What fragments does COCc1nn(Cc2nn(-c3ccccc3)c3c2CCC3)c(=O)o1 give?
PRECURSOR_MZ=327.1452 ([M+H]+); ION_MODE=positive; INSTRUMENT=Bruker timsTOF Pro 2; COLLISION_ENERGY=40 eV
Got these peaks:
strong (over 30%) | 197.108 [C13H13N2+]
medium (5 to 30%) | 156.081,157.089,170.097
weak (up to 5%) | 104.050 [C7H6N+],117.058,130.066,169.076 [C11H9N2+]
Ion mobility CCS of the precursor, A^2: 179.3
